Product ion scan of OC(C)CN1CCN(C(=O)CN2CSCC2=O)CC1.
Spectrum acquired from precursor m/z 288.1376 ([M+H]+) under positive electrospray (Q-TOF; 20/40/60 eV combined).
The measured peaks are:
288.138:100[C12H22N3O3S+] 88.022:26[C3H6NS+] 145.134:25[C7H17N2O+] 116.017:19[C4H6NOS+] 144.012:11[C5H6NO2S+] 270.128:9[C12H20N3O2S+] 127.123:6[C7H15N2+] 143.118:6[C7H15N2O+] 214.155:3[C10H20N3O2+]
